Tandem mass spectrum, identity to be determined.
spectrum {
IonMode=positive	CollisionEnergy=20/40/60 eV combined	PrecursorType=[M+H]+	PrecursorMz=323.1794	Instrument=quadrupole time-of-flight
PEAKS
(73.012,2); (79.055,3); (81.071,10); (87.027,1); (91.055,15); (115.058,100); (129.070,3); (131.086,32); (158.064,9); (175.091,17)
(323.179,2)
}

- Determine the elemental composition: C17H26N2O2S
- Common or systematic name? 1-(4-hydroxy-1-phenylbutyl)-3-[(2-methylthiolan-2-yl)methyl]urea
- What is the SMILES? CC1(CNC(=O)NC(CCCO)c2ccccc2)CCCS1
